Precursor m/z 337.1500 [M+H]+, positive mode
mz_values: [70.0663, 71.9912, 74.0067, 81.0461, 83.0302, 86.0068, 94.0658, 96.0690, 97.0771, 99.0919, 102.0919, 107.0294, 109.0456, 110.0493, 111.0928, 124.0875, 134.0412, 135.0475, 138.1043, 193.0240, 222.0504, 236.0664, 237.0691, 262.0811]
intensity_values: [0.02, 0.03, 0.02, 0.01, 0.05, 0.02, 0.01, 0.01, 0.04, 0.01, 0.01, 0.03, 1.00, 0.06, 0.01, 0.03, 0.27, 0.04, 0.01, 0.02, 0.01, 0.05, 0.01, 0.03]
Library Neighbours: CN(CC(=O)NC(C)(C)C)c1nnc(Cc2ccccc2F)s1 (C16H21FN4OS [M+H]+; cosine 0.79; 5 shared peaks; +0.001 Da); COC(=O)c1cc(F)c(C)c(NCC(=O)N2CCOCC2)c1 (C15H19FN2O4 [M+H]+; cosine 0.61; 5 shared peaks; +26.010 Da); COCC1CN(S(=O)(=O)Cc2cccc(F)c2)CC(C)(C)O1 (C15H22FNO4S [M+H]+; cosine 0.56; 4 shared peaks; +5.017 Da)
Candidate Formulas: C16H21FN4OS (+2.1 ppm), C14H26FN2O2PS (-2.8 ppm), C15H26ClFN2OS (-3.3 ppm), C13H19F3N4O3 (+5.4 ppm); 49 CHNOPSFCl formulas within 10 ppm
Formula: C16H21FN4OS
Fragments: 236.0664 C11H11FN3S+, 109.0456 C7H6F+, 97.0771 C5H9N2+
Diagnostic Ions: 109.0456 = fluorobenzyl
Rdbe: 8
Name: 1-{5-[(4-fluorophenyl)methyl]-1,3,4-thiadiazol-2-yl}-4-(2-methoxyethyl)piperazine
Smiles: COCCN1CCN(c2nnc(Cc3ccc(F)cc3)s2)CC1
Instrument: Bruker timsTOF Pro 2
Collision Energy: 60 eV
Ccs: 184.0
